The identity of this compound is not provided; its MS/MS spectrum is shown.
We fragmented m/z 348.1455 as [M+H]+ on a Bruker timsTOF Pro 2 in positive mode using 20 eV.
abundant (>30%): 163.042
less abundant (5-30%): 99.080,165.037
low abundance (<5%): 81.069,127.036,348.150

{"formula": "C16H23F2NO3S", "smiles": "CC(CCc1ccc(F)c(F)c1)NS(=O)(=O)CC1CCOCC1", "name": "N-[4-(3,4-difluorophenyl)butan-2-yl]-1-(oxan-4-yl)methanesulfonamide"}
